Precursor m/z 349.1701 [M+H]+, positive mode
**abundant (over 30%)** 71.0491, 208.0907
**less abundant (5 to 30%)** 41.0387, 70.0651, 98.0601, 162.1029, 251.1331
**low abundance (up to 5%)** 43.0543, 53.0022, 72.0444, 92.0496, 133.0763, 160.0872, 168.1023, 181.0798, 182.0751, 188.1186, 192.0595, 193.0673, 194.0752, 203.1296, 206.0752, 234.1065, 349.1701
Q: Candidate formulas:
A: C9H26ClFN8OS (+1.5 ppm), C15H18F2N8 (+1.7 ppm), C17H24N4O2S (+2.4 ppm), C9H20F4N8O2 (-4.9 ppm); 28 CHNOPSFCl formulas within 5 ppm
Q: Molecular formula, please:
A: C17H24N4O2S
Q: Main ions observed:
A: 251.1331 C12H19N4S+; 208.0907 C10H14N3S+; 162.1029 C9H12N3+; 98.0601 C5H8NO+; 71.0491 C4H7O+; 70.0651 C4H8N+; 43.0543 C3H7+; 41.0387 C3H5+
Q: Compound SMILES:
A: CSc1nc(C2CC2)cc(N2CCN(C(=O)C3CCCO3)CC2)n1
Q: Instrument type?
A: Orbitrap ID-X
Q: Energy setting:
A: 60% (normalized)
